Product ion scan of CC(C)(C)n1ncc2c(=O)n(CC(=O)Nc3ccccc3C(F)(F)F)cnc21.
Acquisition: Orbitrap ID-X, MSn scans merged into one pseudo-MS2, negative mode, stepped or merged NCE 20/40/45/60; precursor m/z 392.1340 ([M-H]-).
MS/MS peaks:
      m/e INTENSITY
===================
 191.0937       100
 135.0312        94
 205.1092        65
 149.0467        42
  41.9984        41
  92.0255        40
 392.1336        26
 134.0234        20
